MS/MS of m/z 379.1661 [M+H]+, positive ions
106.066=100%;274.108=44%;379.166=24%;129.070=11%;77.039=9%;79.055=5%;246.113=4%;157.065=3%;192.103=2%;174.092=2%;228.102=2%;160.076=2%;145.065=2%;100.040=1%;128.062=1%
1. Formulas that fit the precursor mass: C18H29F2O2PS (-1.5 ppm), C22H22N2O4 (+2.3 ppm), C15H19FN8O3 (+6.4 ppm), C19H23F5O2 (-7.9 ppm), C12H26N8O2S2 (-8.4 ppm); 101 CHNOPSFCl formulas within 10 ppm
2. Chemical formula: C22H22N2O4
3. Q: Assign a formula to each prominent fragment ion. 274.108 C15H16NO4+, 246.113 C14H16NO3+, 129.070 C10H9+, 106.066 C7H8N+, 79.055 C6H7+, 77.039 C6H5+
4. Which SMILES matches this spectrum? O=C(O)C1CN(C(=O)C2CC(=O)N(c3ccccc3)C2)CC1c1ccccc1
5. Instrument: Bruker timsTOF Pro 2
6. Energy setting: stepped 20/40/60 eV
7. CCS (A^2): 194.4
